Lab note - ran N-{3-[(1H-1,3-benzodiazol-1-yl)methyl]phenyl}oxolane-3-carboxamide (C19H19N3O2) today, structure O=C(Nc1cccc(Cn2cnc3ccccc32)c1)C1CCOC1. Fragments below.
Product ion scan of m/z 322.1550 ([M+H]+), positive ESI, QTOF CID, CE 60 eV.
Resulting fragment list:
strong (>30%): 91.0545 [C7H7+] 106.0654 [C7H8N+] 79.0546 [C6H7+]
medium (5-30%): 77.0389 [C6H5+] 143.0734 [C10H9N+] 167.0735 [C12H9N+] 134.0604 [C8H8NO+] 115.0546 141.0702 168.0807 [C12H10N+] 120.0815 [C8H10N+] 153.0580 [C11H7N+]
CCS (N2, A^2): 181.0
